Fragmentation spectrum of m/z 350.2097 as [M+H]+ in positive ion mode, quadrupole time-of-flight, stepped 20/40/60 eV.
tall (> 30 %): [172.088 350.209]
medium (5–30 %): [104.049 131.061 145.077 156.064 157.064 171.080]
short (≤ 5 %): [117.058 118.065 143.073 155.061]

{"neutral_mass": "349.2015", "fragments": "172.088 C10H10N3+; 171.080 C10H9N3+; 157.064 C9H7N3+; 145.077 C9H9N2+; 131.061 C8H7N2+", "formula": "C19H23N7", "rdbe": "12", "groups": "secondary amine; pyridine; piperidine; pyrazole", "smiles": "Cn1cc(CNC2CCCN(c3cccnn3)C2)c(-c2ccncc2)n1"}
